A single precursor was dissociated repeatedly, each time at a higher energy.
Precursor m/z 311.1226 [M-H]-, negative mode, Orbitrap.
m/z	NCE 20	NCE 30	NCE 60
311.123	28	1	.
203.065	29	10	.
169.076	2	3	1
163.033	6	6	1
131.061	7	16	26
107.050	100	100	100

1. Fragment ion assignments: 203.065 C11H11N2S-, 107.050 C7H7O-
2. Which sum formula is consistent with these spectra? C18H20N2OS
3. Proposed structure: c12ccccc1nc(CSCCCOc1cccc(C)c1)[nH]2
